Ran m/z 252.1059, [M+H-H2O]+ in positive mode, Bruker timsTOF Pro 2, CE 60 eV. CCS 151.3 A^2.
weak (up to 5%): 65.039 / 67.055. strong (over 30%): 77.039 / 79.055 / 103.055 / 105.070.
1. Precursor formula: C13H18NO2S+
2. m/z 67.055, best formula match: C5H7+
3. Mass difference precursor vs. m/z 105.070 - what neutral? C5H9NO2S
4. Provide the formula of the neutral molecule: C13H19NO3S
5. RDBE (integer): 5
6. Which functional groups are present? alcohol; sulfonamide; benzene ring
7. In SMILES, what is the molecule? N(C1CCCC1O)S(=O)(=O)CCc1ccccc1
